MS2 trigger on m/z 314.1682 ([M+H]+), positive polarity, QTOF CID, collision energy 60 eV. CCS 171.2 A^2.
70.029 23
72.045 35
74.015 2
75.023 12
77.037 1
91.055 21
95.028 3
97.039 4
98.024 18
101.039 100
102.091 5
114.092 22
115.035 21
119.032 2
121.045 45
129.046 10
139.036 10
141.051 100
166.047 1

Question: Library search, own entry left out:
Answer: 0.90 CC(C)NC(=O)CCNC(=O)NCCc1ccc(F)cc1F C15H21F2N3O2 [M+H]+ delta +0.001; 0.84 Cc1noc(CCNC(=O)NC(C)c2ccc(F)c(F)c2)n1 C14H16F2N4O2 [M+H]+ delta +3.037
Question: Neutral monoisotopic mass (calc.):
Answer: 313.1602
Question: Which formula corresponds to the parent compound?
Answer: C15H21F2N3O2
Question: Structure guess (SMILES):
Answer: CC(C)NC(=O)CCNC(=O)NCCc1cccc(F)c1F
